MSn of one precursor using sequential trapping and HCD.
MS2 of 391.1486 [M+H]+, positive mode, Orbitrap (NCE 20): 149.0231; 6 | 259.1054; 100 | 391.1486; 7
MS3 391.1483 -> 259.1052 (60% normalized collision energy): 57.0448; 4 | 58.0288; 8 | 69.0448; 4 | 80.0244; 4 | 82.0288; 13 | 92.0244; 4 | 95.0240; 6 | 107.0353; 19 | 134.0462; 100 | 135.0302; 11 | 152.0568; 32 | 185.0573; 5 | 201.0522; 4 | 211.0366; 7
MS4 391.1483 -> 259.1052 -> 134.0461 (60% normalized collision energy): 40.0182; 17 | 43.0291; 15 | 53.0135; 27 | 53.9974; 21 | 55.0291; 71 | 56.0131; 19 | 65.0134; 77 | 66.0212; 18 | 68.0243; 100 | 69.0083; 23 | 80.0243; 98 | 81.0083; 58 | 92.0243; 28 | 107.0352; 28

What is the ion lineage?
C15H19N8O5+ -(C5H8O4)-> C10H11N8O+ -(C5H7N3O)-> C5H4N5+
formula: C15H18N8O5
smiles: CNC(=O)c1cnn(-c2nc(N)c3ncn(C4OC(CO)C(O)C4O)c3n2)c1
name: Regadenoson
